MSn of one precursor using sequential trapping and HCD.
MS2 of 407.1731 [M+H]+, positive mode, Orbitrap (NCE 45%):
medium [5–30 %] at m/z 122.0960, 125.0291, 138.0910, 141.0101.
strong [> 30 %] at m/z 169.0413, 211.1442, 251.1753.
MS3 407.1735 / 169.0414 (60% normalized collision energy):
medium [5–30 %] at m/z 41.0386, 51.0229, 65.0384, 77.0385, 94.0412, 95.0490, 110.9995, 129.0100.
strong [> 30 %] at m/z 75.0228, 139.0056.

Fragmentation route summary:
C21H28ClN2O4+, minus C12H18N2O3 gives C9H10ClO+
Formula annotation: C21H27ClN2O4. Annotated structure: CN1CC2(CC3CCC(C2)N3C(=O)C(C)(C)Oc2ccc(Cl)cc2)OCC1=O.
